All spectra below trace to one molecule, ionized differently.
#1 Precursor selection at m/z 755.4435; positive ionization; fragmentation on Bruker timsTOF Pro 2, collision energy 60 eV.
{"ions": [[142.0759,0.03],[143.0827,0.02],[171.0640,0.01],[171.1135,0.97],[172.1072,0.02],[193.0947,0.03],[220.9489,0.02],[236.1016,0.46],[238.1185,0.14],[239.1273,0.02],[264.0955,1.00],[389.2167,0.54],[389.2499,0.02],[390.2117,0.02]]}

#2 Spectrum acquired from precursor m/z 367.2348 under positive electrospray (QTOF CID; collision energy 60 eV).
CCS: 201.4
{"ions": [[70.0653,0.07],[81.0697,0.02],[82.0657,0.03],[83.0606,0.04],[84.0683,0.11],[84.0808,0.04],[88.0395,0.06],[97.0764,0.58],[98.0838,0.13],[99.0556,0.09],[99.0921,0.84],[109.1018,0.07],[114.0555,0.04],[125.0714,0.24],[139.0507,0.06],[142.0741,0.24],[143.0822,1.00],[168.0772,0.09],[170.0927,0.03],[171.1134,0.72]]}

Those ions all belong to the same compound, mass 366.2271 from 755.4435 as [2M+Na]+; 366.2275 from 367.2348 as [M+H]+.
Formula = C18H30N4O4
Fragments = from the [2M+Na]+ precursor, 264.0955 C10H15N3NaO4+, 236.1016 C9H15N3NaO3+, 193.0947 C8H14N2NaO2+, 171.1135 C8H15N2O2+
Smiles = C1CC=C(CCNC(=O)NC(=O)CN2CCN(C(=O)OCC)CC2)CC1
